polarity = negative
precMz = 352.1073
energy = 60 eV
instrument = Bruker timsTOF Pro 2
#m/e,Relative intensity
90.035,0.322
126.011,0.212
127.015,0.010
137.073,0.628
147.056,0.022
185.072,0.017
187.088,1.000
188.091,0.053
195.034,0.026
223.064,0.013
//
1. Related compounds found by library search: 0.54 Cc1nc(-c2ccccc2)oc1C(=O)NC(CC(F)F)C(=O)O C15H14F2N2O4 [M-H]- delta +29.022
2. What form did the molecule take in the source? [M-H]-
3. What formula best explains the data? C16H20ClN3O4
4. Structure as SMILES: CC(C)NC(=O)N1CCCC1C(=O)Nc1ccc(Cl)c(C(=O)O)c1
5. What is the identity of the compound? 2-chloro-5-[(2S)-1-[(propan-2-yl)carbamoyl]pyrrolidine-2-amido]benzoic acid
